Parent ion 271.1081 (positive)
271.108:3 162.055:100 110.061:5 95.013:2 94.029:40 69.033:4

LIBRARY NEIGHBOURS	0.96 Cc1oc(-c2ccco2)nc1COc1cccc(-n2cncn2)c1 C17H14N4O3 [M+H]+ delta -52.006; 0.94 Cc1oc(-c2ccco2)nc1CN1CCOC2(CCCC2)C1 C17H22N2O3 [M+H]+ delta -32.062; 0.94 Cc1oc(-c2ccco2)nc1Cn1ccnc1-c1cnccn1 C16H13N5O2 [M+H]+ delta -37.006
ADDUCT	[M+H]+
NEUTRAL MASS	270.1004
CANDIDATE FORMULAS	C8H14N8OS (-1.1 ppm), C15H14N2O3 (+1.4 ppm), C11H20ClFO4 (-9.6 ppm); 28 CHNOPSFCl formulas within 10 ppm
FORMULA	C15H14N2O3
PRECURSOR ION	C15H15N2O3+
FRAGMENTS	162.055 C9H8NO2+; 110.061 C6H8NO+; 94.029 C5H4NO+; 69.033 C4H5O+
RDBE	10
SMILES	Cc1ccn(Cc2nc(-c3ccco3)oc2C)c(=O)c1
NAME	1-{[2-(furan-2-yl)-5-methyl-1,3-oxazol-4-yl]methyl}-4-methyl-1,2-dihydropyridin-2-one
INSTRUMENT	Bruker timsTOF Pro 2
COLLISION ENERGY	stepped 20/40/60 eV
CCS	159.9
